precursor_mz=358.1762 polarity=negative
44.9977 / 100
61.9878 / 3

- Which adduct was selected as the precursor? [M+HCOO]-
- Neutral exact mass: 313.1790
- Which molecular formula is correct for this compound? C18H23N3O2
- Translate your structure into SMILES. Cn1cc(C(=O)N2CC(CO)c3ccccc32)c(C(C)(C)C)n1
- MS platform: Orbitrap ID-X
- Collision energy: NCE 15%
